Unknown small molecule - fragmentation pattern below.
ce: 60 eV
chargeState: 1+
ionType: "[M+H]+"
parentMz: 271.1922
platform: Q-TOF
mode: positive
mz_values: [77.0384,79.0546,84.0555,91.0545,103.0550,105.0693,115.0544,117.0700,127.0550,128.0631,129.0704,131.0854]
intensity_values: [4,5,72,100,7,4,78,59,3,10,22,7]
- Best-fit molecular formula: C16H22N4
- Anyone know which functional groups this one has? secondary amine; benzene ring
- Record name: 2,2-dimethyl-N-[(4-methyl-4H-1,2,4-triazol-3-yl)methyl]-3-phenylcyclobutan-1-amine
- Identify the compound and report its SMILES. Cn1cnnc1CNC1CC(c2ccccc2)C1(C)C
